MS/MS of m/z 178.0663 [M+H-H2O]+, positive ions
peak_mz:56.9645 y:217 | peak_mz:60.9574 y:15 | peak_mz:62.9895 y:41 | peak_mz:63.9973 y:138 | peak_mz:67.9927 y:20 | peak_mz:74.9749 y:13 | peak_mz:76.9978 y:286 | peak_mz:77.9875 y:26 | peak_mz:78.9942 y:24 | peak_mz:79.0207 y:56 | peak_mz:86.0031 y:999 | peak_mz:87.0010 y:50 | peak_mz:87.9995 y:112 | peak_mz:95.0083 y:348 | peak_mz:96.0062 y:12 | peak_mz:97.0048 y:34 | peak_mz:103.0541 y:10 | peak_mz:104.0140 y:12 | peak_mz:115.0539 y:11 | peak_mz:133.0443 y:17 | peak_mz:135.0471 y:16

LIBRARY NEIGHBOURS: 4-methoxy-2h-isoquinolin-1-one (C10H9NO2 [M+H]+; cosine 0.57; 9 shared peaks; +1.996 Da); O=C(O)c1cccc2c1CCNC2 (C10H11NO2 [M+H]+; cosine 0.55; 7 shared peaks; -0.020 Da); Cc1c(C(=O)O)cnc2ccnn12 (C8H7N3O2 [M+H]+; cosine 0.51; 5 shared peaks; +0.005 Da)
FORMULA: C10H10FNO2
SMILES: O=C(O)c1cc(F)cc2c1CNCC2
INSTRUMENT: Orbitrap ID-X
COLLISION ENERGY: NCE 60%
